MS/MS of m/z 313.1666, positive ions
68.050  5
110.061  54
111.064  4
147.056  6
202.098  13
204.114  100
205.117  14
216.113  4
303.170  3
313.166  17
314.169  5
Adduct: [M+H]+
Formula: C17H20N4O2
Fragments: 204.114 C11H14N3O+, 202.098 C11H12N3O+, 147.056 C8H7N2O+, 110.061 C6H8NO+, 68.050 C4H6N+
Smiles: CCN(Cc1nc2ccccc2c(=O)[nH]1)Cc1c(C)noc1C
Instrument: Bruker timsTOF Pro 2
Collision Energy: 20 eV
Ccs: 171.2
